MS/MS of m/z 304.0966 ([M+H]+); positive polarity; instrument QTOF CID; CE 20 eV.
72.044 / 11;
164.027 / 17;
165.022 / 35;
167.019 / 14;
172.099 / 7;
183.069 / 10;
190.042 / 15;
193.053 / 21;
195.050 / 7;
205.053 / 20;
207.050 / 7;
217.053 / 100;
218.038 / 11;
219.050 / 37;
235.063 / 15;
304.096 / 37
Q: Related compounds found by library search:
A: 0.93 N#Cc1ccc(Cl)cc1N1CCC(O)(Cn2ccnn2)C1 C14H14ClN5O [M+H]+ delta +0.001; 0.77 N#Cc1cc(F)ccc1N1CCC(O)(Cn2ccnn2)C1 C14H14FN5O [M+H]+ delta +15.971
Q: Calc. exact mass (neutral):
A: 303.0887
Q: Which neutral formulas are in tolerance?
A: C11H23ClFNOS2 (-0.1 ppm), C14H14ClN5O (+2.1 ppm), C8H18FN3O6S (-2.3 ppm), C12H10FN7O2 (+4.4 ppm), C15H9N7O (+8.1 ppm); 55 CHNOPSFCl formulas within 10 ppm
Q: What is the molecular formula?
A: C14H14ClN5O
Q: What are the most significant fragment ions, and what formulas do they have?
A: 217.053 C12H10ClN2+, 193.053 C10H10ClN2+, 165.022 C8H6ClN2+
Q: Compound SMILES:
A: N#Cc1cc(Cl)ccc1N1CCC(O)(Cn2ccnn2)C1
